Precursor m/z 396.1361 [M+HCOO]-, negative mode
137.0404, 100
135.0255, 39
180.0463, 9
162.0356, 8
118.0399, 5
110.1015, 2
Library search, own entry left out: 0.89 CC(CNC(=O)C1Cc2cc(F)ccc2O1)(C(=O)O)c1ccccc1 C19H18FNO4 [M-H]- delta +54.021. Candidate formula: C20H18FN3O2. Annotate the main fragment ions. 180.0463 C9H7FNO2-, 137.0404 C8H6FO-, 135.0255 C8H4FO-. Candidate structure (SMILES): O=C(NCc1cnn(Cc2ccccc2)c1)C1Cc2cc(F)ccc2O1. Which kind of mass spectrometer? Bruker timsTOF Pro 2. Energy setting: 60 eV. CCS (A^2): 197.2.
